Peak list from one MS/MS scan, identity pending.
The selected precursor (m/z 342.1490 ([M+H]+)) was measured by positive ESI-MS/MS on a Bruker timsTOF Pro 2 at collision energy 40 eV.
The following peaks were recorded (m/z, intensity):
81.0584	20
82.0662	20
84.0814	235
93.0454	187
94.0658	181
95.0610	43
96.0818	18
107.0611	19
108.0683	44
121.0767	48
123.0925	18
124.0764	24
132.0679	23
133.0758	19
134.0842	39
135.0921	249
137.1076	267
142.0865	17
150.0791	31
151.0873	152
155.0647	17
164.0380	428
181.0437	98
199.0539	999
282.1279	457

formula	C15H23N3O4S
name	2-{1-[(2-methyl-4,5,6,7-tetrahydro-2H-indazol-3-yl)sulfonyl]piperidin-2-yl}acetic acid
smiles	Cn1nc2c(c1S(=O)(=O)N1CCCCC1CC(=O)O)CCCC2
